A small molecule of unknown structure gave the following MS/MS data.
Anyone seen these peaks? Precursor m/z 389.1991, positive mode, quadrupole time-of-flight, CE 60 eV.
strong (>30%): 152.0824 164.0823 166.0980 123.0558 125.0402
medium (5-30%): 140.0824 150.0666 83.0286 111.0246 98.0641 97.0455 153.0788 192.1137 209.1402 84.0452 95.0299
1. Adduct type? [M+H]+
2. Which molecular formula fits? C20H25FN4O3
3. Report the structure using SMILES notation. CCC(Oc1ccccc1F)C(=O)N1CCN(c2nc(C)cc(OC)n2)CC1
